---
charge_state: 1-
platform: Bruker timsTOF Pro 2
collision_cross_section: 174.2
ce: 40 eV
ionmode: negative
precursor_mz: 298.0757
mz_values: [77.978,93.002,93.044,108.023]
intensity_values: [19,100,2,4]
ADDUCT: [M-H]-
FORMULA: C13H17NO5S
FRAGMENTS: 108.023 C6H4O2-, 93.002 C2H5O2S-, 77.978 CH2O2S-
GROUPS: amide, sulfone, benzene ring
SMILES: CC(NC(=O)CS(C)(=O)=O)c1ccc2c(c1)OCCO2
